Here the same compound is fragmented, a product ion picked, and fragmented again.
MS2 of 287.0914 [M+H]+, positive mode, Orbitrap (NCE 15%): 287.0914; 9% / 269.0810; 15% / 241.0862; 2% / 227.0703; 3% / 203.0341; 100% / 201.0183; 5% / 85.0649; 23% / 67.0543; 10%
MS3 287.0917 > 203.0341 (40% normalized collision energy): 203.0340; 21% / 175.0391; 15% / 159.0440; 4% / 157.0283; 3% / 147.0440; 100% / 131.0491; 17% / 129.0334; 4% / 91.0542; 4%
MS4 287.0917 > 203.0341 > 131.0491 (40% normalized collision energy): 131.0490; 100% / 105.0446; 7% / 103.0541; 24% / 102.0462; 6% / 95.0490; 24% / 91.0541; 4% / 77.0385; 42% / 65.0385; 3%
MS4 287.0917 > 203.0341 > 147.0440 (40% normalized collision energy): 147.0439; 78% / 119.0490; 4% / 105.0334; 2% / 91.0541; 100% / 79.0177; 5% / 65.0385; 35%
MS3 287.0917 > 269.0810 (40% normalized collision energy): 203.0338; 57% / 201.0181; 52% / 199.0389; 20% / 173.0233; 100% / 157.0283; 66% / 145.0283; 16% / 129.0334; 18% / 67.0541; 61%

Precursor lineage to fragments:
C16H15O5+ -(C5H8O)-> C11H7O4+ -(C2O2)-> C9H7O2+
C16H15O5+ -(H2O)-> C16H13O4+
Q: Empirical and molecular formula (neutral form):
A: C16H14O5
Q: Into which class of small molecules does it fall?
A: Coumarins and derivatives / Furanocoumarins
Q: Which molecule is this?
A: Heraclenin
Q: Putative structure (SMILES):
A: CC1(C)OC1COc1c2occc2cc2ccc(=O)oc12
Q: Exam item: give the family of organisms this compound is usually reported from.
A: Apiaceae
